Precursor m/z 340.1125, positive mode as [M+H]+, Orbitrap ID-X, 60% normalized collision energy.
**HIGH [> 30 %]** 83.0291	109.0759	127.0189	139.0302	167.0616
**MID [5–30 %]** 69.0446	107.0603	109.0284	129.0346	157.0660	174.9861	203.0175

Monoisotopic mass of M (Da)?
339.1053
Formula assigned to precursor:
C15H19FN3O3S+
Peak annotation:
203.0175 C8H8FO3S+; 174.9861 C6H4FO3S+; 109.0759 C6H9N2+; 107.0603 C6H7N2+; 83.0291 C5H4F+; 69.0446 C3H5N2+
Assignment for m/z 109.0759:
C6H9N2+
Based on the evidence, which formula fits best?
C15H18FN3O3S
Annotated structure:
CCOc1ccc(S(=O)(=O)N2CC(Cn3ccnc3)C2)cc1F
